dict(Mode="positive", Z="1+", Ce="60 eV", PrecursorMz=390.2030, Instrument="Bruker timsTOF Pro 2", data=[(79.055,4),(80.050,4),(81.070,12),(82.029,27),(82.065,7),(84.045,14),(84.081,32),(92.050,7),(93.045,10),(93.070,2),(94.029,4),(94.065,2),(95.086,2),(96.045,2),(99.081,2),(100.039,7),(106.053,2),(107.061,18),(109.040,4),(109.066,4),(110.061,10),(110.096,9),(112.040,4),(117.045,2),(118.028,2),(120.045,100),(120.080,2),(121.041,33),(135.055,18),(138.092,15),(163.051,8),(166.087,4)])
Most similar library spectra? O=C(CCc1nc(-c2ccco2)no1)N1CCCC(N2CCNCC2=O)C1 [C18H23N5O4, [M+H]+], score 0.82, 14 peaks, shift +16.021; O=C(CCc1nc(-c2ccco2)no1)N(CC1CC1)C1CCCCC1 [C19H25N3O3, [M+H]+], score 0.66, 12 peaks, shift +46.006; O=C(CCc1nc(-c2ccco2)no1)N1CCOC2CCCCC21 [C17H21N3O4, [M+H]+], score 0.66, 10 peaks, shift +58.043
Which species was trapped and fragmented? [M+H]+
Formula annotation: C20H27N3O5
Precursor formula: C20H28N3O5+
Connectivity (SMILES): O=C(CCc1nc(-c2ccco2)no1)N1CCC(OCC2CCCCO2)CC1
Identity: 3-[3-(furan-2-yl)-1,2,4-oxadiazol-5-yl]-1-{4-[(oxan-2-yl)methoxy]piperidin-1-yl}propan-1-one
